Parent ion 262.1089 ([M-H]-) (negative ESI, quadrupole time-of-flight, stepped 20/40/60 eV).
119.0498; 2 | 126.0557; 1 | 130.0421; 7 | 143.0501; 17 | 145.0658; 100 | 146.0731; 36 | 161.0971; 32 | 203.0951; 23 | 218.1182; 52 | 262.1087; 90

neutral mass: 263.1158
candidate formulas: C14H17NO4 (+1.6 ppm), C9H18ClN5O2 (+4.8 ppm), C9H17F4NO3 (+6.5 ppm); 14 CHNOPSFCl formulas within 10 ppm
formula: C14H17NO4
smiles: COc1ccc(C2C(C(=O)O)CCC(=O)N2C)cc1
